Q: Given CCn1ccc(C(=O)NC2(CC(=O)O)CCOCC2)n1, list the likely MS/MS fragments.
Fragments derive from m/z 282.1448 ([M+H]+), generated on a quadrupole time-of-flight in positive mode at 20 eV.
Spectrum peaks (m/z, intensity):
high (above 30% of base peak) | 123.056 [C6H7N2O+], 140.082 [C6H10N3O+]
mid (5-30%) | 113.060 [C6H9O2+], 125.060 [C7H9O2+], 222.124 [C11H16N3O2+], 264.134 [C13H18N3O3+], 282.146 [C13H20N3O4+]
low (below 5%) | 204.113 [C11H14N3O+]
